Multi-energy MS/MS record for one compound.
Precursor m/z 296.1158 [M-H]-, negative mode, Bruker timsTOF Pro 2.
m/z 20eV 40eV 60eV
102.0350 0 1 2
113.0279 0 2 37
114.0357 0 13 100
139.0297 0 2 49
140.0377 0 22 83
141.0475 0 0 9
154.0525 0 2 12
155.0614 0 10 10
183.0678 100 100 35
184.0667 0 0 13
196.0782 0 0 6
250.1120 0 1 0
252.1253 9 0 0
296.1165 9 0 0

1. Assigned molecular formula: C15H15N5O2
2. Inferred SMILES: n12nc(N3CCCC3C(=O)O)c3ccccc3c1nnc2C
